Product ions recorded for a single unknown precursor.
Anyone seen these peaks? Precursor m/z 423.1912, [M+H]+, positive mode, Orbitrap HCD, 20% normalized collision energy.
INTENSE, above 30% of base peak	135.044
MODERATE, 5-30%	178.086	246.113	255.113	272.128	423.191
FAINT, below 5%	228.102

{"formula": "C24H26N2O5", "groups": "amide, methoxy, benzene ring", "smiles": "COc1ccc(C(=O)N2CCn3cccc3C2c2cc(OC)c(OC)c(OC)c2)cc1"}
